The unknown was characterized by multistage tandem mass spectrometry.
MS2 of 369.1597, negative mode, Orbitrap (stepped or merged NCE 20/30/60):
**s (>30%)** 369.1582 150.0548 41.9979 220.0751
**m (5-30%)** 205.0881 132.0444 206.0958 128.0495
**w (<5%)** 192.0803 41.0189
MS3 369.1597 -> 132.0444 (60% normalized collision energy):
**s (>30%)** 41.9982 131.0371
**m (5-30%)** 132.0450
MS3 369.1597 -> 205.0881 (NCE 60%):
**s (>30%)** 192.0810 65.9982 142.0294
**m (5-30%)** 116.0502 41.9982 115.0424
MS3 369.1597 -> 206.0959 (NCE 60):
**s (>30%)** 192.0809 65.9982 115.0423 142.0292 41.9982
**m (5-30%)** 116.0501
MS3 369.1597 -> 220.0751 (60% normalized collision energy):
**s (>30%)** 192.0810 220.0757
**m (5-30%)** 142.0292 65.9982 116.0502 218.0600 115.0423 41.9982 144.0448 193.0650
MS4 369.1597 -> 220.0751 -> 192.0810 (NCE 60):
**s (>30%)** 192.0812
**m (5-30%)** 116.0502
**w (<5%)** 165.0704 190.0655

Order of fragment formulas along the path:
C24H21N2O2- -(C9H10NO2)-> C15H11N-
C24H21N2O2- -(C9H11NO)-> C15H10NO- -(CO)-> C14H10N-
{"adduct": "[M-H]-", "formula": "C24H22N2O2", "smiles": "COc1ccc(C(=O)NCC(c2ccccc2)c2c[nH]c3ccccc23)cc1"}
